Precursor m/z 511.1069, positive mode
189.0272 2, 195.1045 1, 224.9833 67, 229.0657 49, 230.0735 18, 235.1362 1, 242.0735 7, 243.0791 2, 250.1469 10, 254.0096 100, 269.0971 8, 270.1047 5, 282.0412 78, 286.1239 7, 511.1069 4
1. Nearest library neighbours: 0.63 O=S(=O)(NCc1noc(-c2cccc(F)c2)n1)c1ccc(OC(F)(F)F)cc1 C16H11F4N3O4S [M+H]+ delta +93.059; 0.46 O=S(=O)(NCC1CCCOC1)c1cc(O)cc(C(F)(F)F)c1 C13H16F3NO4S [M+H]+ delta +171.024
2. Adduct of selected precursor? [M+H]+
3. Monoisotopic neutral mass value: 510.0992
4. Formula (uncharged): C24H22ClF3N2O3S
5. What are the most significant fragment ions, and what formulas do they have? 282.0412 C10H11F3NO3S+; 254.0096 C8H7F3NO3S+; 250.1469 C17H18N2+; 230.0735 C14H13ClN+; 224.9833 C7H4F3O3S+
6. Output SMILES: O=S(=O)(NCCCN1c2ccccc2CCc2ccc(Cl)cc21)c1ccc(OC(F)(F)F)cc1
7. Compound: RTC-5
8. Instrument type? Orbitrap ID-X
9. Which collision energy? NCE 30%
